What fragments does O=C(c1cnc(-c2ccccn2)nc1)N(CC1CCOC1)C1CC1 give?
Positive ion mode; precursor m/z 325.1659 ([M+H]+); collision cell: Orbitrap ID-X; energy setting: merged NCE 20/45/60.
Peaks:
54.034 | 3; 55.054 | 3; 67.054 | 10; 83.049 | 4; 94.065 | 12; 96.044 | 4; 100.039 | 10; 105.044 | 14; 156.055 | 7; 157.063 | 22; 171.079 | 3; 184.050 | 22; 186.066 | 14; 189.053 | 5; 196.087 | 5; 212.082 | 5; 224.082 | 4; 225.077 | 8; 226.097 | 3; 325.165 | 100
